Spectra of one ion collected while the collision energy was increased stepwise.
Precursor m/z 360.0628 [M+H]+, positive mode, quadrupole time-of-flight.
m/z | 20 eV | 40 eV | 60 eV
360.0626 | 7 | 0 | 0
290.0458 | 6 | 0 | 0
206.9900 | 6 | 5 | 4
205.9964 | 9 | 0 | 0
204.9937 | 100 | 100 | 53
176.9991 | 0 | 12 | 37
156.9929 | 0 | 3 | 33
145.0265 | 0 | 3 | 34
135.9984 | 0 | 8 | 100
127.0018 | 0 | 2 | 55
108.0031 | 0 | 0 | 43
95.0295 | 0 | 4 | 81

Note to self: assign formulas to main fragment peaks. 204.9937 C8H4F3OS+. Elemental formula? C14H12F3N3O3S. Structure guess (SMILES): O=C(c1ccc(SC(F)(F)F)cc1)N1CCOCC1c1ncon1.
